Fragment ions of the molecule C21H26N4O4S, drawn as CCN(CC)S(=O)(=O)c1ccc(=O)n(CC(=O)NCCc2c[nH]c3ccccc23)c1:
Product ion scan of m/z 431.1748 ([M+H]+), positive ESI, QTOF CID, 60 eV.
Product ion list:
{"mz": [179.1188, 136.0429, 108.0445, 144.0816, 123.0921, 151.1238, 243.0803, 80.0493, 150.0919, 95.0604, 152.1073, 124.0397, 151.0893, 172.0070, 94.0289, 96.0446], "intensity": [100, 57, 56, 47, 37, 37, 33, 24, 22, 20, 19, 15, 13, 12, 11, 10]}
Ion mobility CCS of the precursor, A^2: 193.6
